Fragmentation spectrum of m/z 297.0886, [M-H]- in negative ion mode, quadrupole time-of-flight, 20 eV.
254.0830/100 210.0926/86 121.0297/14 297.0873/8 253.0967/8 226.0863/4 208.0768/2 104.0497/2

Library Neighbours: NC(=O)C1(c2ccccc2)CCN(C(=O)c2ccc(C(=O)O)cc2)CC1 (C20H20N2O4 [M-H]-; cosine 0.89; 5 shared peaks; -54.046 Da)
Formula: C16H14N2O4
Groups: carboxylic acid, amide, benzene ring
Smiles: NC(=O)C(NC(=O)c1ccc(C(=O)O)cc1)c1ccccc1
